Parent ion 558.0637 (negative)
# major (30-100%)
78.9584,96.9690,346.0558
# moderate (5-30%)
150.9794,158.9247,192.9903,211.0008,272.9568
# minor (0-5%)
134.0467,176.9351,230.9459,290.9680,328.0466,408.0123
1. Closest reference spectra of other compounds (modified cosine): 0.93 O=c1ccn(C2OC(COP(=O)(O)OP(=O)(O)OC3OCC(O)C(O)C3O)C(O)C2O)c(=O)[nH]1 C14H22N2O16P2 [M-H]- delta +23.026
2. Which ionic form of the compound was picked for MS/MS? [M-H]-
3. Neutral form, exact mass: 559.0717
4. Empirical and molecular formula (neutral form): C15H23N5O14P2
5. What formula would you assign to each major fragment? 346.0558 C10H13N5O7P-; 211.0008 C5H8O7P-; 158.9247 HO6P2-; 96.9690 H2O4P-; 78.9584 O3P-
6. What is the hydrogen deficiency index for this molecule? 8
7. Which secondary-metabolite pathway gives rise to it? Carbohydrates / Nucleosides / Purine nucleos(t)ides
8. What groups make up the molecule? aldehyde, alcohol, phosphate, imidazole, pyrimidine
9. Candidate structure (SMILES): c1(N)ncnc2c1ncn2C1OC(COP(=O)(O)OP(=O)(O)OCC(O)C(O)C(O)C=O)C(O)C1O
10. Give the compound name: Adenosine 5'-diphosphoribose
11. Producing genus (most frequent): Phaseolus
12. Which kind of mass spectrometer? Orbitrap ID-X
13. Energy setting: 45% (normalized)
